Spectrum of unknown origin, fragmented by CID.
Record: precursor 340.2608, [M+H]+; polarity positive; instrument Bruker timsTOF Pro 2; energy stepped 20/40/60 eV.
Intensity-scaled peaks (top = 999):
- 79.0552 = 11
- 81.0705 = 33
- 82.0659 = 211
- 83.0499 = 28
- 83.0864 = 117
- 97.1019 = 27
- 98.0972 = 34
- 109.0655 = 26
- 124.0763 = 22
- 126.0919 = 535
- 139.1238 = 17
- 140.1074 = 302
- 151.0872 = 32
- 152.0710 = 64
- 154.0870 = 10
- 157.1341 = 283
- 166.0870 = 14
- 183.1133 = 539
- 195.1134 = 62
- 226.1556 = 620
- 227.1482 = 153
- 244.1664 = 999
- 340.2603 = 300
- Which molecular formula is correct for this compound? C18H33N3O3
- SMILES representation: CNC(=O)CC1CCN(C(=O)NCCOC2CCCCC2C)CC1
- Compound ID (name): 4-[(methylcarbamoyl)methyl]-N-{2-[(2-methylcyclohexyl)oxy]ethyl}piperidine-1-carboxamide
